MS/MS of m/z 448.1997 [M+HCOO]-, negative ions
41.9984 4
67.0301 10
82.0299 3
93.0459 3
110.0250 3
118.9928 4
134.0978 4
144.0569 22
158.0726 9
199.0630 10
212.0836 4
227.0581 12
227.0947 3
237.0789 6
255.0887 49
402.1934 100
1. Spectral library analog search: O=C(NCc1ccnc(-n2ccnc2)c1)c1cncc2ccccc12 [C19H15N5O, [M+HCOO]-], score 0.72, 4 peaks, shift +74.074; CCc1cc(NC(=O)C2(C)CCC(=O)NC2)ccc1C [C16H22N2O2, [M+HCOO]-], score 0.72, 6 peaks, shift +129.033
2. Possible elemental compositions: C20H26FN5O3 (-1.2 ppm), C23H25N5O2 (+1.7 ppm), C17H27F2N5O4 (-4.0 ppm); 40 CHNOPSFCl formulas within 5 ppm
3. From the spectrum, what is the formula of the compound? C23H25N5O2
4. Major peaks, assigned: 402.1934 C23H24N5O2-; 255.0887 C13H11N4O2-; 144.0569 C8H6N3-
5. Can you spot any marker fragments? 41.9984 = cyanate
6. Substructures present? amide, lactam, benzene ring, pyridine, imidazole
7. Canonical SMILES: c1(C)cc(C)cc(C)c1N1CC(C(=O)NCc2ccnc(-n3ccnc3)c2)CC1=O
8. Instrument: Orbitrap ID-X, MSn scans merged into one pseudo-MS2
9. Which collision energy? NCE 15/20/40/60 merged
